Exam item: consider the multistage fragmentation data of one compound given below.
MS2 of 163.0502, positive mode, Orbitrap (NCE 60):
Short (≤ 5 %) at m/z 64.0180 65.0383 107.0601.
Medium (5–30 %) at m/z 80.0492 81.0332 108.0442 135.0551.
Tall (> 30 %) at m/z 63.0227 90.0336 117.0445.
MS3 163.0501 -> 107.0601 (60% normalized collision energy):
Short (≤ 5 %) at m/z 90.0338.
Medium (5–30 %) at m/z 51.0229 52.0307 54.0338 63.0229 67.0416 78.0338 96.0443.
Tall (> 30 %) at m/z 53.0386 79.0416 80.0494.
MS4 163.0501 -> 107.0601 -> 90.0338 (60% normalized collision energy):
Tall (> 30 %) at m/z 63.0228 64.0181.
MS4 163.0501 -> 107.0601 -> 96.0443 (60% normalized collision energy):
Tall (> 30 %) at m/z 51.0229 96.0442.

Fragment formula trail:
C8H7N2O2+ -(C2O2)-> C6H7N2+ -(H3N)-> C6H4N+
- Which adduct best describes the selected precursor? [M+H]+
- what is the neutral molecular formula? C8H6N2O2
- Structure, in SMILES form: O=C(O)c1cc2cccn2cn1
